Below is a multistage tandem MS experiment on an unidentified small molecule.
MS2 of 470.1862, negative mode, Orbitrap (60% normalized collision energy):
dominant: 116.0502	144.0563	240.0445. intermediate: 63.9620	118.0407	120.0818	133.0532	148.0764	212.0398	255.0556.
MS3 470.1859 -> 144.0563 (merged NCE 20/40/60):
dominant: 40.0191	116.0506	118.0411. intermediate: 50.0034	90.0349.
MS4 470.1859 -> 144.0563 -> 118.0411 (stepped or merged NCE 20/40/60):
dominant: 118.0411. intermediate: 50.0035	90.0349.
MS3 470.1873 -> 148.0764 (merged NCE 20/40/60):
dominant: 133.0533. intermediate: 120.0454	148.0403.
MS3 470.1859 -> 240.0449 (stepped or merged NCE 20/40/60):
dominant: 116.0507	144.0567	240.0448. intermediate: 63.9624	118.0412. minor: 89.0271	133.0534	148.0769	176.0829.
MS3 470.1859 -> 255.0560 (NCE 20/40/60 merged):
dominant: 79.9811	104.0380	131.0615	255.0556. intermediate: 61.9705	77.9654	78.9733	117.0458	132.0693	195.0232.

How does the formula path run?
C23H28N5O4S- -(C14H18N4O3S)-> C9H10NO-
C23H28N5O4S- -(C14H18N2O)-> C9H10N3O3S-
C23H28N5O4S- -(C14H17NO)-> C9H11N4O3S-
Question: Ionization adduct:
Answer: [M-H]-
Question: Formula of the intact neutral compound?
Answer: C23H29N5O4S
Question: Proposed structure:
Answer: CCc1ccccc1NC(=O)C1CCCCN1S(=O)(=O)c1ccc2c(c1)nnn2CCOC
